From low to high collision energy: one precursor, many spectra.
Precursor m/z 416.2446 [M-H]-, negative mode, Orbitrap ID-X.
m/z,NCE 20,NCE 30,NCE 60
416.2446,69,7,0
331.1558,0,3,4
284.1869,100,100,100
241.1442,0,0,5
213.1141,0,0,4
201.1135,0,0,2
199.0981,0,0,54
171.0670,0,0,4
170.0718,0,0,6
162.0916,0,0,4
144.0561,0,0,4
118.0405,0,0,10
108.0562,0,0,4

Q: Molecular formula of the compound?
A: C25H31N5O
Q: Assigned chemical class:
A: Piperidines
Q: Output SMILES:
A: C12(CCCN(C(=O)CCc3ccccc3)C1)Nc1cccnc1N=C2NC1CCCC1
